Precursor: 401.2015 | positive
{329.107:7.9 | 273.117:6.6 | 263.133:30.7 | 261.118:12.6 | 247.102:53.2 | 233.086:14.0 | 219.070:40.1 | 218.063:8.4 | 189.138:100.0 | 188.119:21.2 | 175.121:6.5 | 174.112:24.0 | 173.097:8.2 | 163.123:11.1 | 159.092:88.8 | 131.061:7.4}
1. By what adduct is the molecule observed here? [M+H]+
2. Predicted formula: C21H28N4O2S
3. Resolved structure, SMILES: CCN(CC)c1ccc(-c2nnc(SCC3CC4(CCC4)C(=O)O3)n2C)cc1
4. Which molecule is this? 7-[({5-[4-(diethylamino)phenyl]-4-methyl-4H-1,2,4-triazol-3-yl}sulfanyl)methyl]-6-oxaspiro[3.4]octan-5-one
5. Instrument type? Bruker timsTOF Pro 2
6. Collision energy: 60 eV
7. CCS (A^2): 201.0
